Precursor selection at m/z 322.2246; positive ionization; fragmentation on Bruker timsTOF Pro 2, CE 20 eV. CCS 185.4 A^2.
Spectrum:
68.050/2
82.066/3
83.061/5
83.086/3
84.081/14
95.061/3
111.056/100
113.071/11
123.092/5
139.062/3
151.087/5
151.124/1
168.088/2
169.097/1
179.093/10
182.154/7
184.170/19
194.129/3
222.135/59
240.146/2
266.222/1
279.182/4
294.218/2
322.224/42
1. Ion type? [M+H]+
2. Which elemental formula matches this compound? C16H27N5O2
3. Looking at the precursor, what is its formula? C16H28N5O2+
4. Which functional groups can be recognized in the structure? amide, primary amine, piperidine
5. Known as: 2-{4-[4-(cyclopentylmethoxy)piperidine-1-carbonyl]-1H-1,2,3-triazol-1-yl}ethan-1-amine
6. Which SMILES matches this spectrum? C1(COC2CCN(C(=O)c3cn(CCN)nn3)CC2)CCCC1
